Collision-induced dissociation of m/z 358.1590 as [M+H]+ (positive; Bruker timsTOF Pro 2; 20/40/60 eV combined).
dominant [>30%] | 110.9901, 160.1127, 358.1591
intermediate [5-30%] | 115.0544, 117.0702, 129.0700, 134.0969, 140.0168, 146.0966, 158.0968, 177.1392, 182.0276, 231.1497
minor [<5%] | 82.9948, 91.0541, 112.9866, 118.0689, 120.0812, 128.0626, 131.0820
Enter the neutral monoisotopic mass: 357.1511. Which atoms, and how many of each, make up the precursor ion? C19H24N3O2S+. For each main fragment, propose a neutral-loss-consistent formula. 160.1127 C11H14N+; 134.0969 C9H12N+; 110.9901 C5H3OS+. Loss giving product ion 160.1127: C8H10N2O2S. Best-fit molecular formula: C19H23N3O2S. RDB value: 10. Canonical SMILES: O=C(CCNC(=O)c1ccsc1)NC1CCN(C)C1c1ccccc1.
